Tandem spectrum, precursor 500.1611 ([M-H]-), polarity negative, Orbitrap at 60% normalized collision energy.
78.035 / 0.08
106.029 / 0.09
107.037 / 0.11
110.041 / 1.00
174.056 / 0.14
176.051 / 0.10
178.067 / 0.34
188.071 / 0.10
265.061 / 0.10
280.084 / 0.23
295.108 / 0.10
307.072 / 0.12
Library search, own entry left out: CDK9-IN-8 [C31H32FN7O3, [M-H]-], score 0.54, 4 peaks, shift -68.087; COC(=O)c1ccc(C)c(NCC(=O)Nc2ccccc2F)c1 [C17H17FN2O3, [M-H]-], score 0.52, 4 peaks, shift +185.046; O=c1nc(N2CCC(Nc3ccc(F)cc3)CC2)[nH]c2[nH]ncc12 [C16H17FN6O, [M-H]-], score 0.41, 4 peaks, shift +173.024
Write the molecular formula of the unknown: C28H24FN3O5
Q: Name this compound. Cabozantinib
Structure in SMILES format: COc1cc2nccc(Oc3ccc(NC(=O)C4(C(=O)Nc5ccc(F)cc5)CC4)cc3)c2cc1OC
